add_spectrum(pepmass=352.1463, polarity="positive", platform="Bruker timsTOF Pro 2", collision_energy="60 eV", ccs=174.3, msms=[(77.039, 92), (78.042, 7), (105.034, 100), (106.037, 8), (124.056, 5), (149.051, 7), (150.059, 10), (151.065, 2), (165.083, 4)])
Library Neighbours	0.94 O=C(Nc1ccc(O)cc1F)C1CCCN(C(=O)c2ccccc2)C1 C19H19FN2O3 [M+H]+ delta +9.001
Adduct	[M+H]+
Neutral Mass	351.1383
Formula	C20H18FN3O2
Rdbe	13
Smiles	C1CN(C(=O)c2c(C)noc2-c2ccccc2)c2cc(F)ccc2N1C
